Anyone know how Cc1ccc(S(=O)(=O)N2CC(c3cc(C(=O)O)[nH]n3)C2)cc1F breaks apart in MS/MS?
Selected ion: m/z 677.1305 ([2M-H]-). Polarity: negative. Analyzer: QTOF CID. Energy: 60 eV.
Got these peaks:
| m/z | rel. int. |
|---|---|
| 109.0463 | 7 |
| 120.0561 | 3 |
| 124.0565 | 9 |
| 173.0081 | 29 |
| 188.0184 | 100 |
| 203.0994 | 2 |
| 214.0347 | 5 |
| 230.1097 | 4 |
| 253.0452 | 5 |
| 294.0718 | 76 |
Collision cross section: 243.3
